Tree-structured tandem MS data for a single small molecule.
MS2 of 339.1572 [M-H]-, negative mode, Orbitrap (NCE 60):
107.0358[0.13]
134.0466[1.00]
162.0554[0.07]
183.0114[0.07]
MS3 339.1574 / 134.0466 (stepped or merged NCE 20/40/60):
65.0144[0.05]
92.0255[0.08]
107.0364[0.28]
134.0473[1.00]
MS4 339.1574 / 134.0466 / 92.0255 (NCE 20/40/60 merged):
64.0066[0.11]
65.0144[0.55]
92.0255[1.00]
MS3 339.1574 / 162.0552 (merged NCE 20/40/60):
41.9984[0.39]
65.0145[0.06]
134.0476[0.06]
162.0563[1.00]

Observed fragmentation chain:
C17H19N6O2-, minus C12H15NO2 gives C5H4N5-, minus CH2N2 gives C4H2N3-
C17H19N6O2-, minus C8H11N5 gives C9H8NO2-
Suggest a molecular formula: C17H20N6O2. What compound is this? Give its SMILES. COc1c(C)ccc(NC(=O)C(C)n2cnc3c(N)ncnc32)c1C.
